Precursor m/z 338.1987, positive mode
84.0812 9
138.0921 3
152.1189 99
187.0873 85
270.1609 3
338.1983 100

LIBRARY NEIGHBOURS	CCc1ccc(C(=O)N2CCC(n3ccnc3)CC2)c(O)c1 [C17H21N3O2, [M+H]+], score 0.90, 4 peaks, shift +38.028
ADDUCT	[M+H]+
FORMULA	C19H23N5O
NAME	4-(1H-1,3-benzodiazol-2-yl)-1-{2-[(1H-pyrazol-1-yl)methyl]pyrrolidin-1-yl}butan-1-one
SMILES	O=C(CCCc1nc2ccccc2[nH]1)N1CCCC1Cn1cccn1
INSTRUMENT	Bruker timsTOF Pro 2
COLLISION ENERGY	20 eV
CCS	176.1
